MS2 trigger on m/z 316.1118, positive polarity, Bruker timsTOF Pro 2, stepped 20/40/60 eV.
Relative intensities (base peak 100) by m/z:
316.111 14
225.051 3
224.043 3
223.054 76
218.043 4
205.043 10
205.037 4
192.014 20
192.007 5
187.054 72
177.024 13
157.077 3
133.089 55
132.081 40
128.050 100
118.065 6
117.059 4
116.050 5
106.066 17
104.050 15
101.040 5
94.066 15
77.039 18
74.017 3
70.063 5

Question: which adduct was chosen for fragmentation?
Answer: [M+H]+
Question: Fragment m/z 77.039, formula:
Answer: C6H5+
Question: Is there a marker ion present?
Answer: 77.039 = phenyl
Question: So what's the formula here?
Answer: C16H17N3O2S
Question: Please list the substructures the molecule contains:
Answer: nitrile; sulfonamide; benzene ring; pyridine
Question: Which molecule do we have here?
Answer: N-(1-cyano-1-cyclopropylethyl)-N-methylquinoline-8-sulfonamide
Question: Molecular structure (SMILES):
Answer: CN(C(C)(C#N)C1CC1)S(=O)(=O)c1cccc2cccnc12
